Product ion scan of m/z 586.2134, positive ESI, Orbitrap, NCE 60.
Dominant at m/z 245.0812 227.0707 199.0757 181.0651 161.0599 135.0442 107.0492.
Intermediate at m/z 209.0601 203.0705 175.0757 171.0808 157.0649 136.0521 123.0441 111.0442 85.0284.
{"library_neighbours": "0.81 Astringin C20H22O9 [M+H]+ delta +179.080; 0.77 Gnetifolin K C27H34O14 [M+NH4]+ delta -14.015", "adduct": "[M+NH4]+", "formula": "C26H32O14", "fragments": "245.0812 C14H13O4+, 227.0707 C14H11O3+, 199.0757 C13H11O2+, 181.0651 C13H9O+, 161.0599 C10H9O2+, 135.0442 C8H7O2+, 107.0492 C7H7O+, 85.0284 C4H5O2+", "rdbe": "11", "class": "Stilbene glycosides", "np_class": "Shikimates and Phenylpropanoids; Stilbenoids; Monomeric stilbenes", "name": "Mulberroside A", "smiles": "OCC1OC(Oc2cc(O)cc(C=Cc3ccc(OC4OC(CO)C(O)C(O)C4O)cc3O)c2)C(O)C(O)C1O"}
